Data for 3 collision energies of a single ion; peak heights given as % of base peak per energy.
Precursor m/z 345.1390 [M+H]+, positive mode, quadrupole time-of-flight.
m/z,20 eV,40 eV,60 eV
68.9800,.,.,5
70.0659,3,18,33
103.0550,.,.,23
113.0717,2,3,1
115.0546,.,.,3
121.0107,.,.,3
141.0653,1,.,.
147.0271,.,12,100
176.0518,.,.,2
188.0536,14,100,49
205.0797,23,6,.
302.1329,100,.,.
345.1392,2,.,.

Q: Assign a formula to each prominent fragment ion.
302.1329 C16H20N3OS+; 205.0797 C11H13N2S+; 188.0536 C11H10NS+; 70.0659 C4H8N+
Chemical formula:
C17H20N4O2S
Suggested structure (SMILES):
Cc1nc(-c2cccc(CNC(=O)C3CCCN3C(N)=O)c2)cs1
